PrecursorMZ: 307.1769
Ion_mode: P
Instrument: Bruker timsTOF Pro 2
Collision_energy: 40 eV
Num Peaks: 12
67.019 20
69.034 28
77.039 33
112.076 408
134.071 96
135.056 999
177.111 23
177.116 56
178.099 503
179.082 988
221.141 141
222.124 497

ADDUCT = [M+H]+
FORMULA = C15H22N4O3
GROUPS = amide, lactam, piperazine, pyrazole
SMILES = CC1Cc2c(C(=O)N3CCNC(=O)C3(C)C)n[nH]c2C(C)O1
